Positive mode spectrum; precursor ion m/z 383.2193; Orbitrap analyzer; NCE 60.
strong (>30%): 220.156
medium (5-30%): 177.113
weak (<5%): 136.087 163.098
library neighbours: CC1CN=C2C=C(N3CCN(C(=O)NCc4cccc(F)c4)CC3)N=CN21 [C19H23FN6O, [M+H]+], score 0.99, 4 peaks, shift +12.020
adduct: [M+H]+
neutral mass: 382.2117
formula: C20H26N6O2
fragments: 220.156 C11H18N5+; 177.113 C9H13N4+; 136.087 C7H10N3+
smiles: COc1cccc(CNC(=O)N2CCN(C3=CC4=NC(C)CN4C=N3)CC2)c1
name: N-[(3-METHOXYPHENYL)METHYL]-4-{2-METHYL-2H,3H-IMIDAZO[1,2-C]PYRIMIDIN-7-YL}PIPERAZINE-1-CARBOXAMIDE
